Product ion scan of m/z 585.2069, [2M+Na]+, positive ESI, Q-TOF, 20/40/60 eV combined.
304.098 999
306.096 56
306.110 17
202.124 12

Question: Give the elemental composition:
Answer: C14H19NO3S
